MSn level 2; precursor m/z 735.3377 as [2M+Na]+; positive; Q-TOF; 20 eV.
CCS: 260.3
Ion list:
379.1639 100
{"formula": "C20H24N2O4", "precursor_ion": "C40H48N4NaO8+"}
